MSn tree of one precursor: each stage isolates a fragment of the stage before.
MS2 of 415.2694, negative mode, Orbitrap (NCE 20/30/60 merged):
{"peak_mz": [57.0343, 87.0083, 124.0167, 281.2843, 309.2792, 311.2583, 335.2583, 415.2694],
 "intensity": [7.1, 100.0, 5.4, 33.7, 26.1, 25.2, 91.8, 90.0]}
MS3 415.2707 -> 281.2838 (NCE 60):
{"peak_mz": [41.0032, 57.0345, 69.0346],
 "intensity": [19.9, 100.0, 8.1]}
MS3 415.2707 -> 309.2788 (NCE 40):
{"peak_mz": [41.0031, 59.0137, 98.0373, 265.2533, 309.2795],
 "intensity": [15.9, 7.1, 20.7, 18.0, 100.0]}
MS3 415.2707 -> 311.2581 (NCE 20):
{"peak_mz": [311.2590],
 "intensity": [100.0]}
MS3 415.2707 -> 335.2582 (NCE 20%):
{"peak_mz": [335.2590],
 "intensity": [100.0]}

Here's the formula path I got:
C22H39O7- -(C3H2O6)-> C19H37O-
C22H39O7- -(C2H2O5)-> C20H37O2-
C22H39O7- -(C3H4O4)-> C19H35O3-
C22H39O7- -(CH4O4)-> C21H35O3-
Which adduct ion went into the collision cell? [M-H]-
Which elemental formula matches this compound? C22H40O7
State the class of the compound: Organic acids and derivatives > Carboxylic acids and derivatives
Biosynthetic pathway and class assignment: Fatty acids; Fatty Acids and Conjugates; Dicarboxylic acids
What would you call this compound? Agaric acid
Predicted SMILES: CCCCCCCCCCCCCCCCC(C(=O)O)C(O)(CC(=O)O)C(=O)O
In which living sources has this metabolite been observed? Ischnoderma benzoinum
